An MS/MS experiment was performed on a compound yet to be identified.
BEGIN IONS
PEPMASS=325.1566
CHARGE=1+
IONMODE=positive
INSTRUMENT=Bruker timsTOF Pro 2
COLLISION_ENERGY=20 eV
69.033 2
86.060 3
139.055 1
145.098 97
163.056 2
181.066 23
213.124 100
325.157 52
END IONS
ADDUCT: [M+H]+
FORMULA: C16H21FN2O4
SMILES: CNC(=O)C1CN(C(=O)CCCOc2ccccc2F)CCO1
